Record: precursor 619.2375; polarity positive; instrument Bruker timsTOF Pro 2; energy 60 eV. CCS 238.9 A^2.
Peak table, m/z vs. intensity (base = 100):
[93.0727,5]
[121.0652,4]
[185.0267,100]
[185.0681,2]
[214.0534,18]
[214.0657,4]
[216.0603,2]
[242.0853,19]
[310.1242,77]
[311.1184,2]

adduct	[2M+H]+
formula	C14H19N3O3S
smiles	COc1ccc(C)cc1S(=O)(=O)NCCCn1ccnc1
